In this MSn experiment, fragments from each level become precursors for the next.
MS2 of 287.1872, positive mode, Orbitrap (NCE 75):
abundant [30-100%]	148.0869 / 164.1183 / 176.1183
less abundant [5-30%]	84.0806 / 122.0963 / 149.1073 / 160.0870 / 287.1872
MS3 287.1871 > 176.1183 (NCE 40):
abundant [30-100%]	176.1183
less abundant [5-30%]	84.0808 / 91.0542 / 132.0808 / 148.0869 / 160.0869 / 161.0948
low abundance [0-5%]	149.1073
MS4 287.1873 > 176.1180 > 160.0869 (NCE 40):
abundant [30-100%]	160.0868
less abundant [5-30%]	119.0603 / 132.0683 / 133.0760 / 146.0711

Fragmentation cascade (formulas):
C16H23N4O+ -(C6H9NO)-> C10H14N3+ -(CH4)-> C9H10N3+
adduct: [M+H]+
formula: C16H22N4O
smiles: C1CCCCc2ncnc(N3CCC4(CNC(=O)C4)C3)c21
